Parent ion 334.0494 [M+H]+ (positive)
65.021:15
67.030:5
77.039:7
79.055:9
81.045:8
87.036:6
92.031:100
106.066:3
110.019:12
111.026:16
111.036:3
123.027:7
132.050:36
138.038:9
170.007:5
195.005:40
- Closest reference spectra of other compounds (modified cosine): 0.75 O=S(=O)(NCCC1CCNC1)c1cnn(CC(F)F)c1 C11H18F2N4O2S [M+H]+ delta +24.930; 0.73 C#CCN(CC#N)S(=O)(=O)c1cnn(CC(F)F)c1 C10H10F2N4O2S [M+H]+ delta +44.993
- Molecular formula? C12H13F2N3O2S2
- Key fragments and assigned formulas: 123.027 C7H7S+; 111.026 C6H7S+; 65.021 C2H3F2+
- Annotation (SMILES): O=S(=O)(c1cnn(CC(F)F)c1)N1CCc2sccc2C1
- Instrument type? Bruker timsTOF Pro 2
- Energy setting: 60 eV
- CCS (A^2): 168.4
